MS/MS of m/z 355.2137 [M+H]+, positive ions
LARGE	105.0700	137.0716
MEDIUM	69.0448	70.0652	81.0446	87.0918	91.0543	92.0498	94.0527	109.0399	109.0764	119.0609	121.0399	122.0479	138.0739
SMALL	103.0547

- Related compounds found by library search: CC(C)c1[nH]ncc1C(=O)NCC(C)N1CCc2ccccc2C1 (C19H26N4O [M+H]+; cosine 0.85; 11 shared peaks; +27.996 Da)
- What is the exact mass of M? 354.2056
- Candidate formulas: C14H32Cl2N6 (-0.4 ppm), C20H26N4O2 (+2.4 ppm), C10H27FN10OS (-2.8 ppm), C15H27ClN8 (+4.8 ppm), C17H27F5N2 (-8.5 ppm); 38 CHNOPSFCl formulas within 10 ppm
- Top-ranked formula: C20H26N4O2
- Peak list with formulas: 137.0716 C7H9N2O+; 122.0479 C6H6N2O+; 119.0609 C7H7N2+; 109.0764 C6H9N2+; 109.0399 C5H5N2O+; 105.0700 C8H9+; 91.0543 C7H7+; 81.0446 C4H5N2+
- Index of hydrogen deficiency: 10
- Structure, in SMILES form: C1(NC(=O)c2cn[nH]c2C(C)C)CCN(C(=O)CCc2ccccc2)C1
- MS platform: Bruker timsTOF Pro 2
- Energy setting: 60 eV
- Collision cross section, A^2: 187.9
